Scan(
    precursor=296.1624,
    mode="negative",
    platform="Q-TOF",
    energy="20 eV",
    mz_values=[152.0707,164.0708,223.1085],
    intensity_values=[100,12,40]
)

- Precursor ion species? [M-H]-
- Possible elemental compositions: C15H19N7 (-1.7 ppm), C14H23N3O4 (+2.8 ppm), C12H25F2N3OS (+3.5 ppm), C12H28FN3S2 (-4.0 ppm); 19 CHNOPSFCl formulas within 10 ppm
- Best-fit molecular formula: C14H23N3O4
- Precursor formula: C14H22N3O4-
- Unsaturation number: 5
- Can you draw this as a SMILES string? CNC(=O)CC1(O)CCCN(C(=O)C2CN(C(C)=O)C2)C1
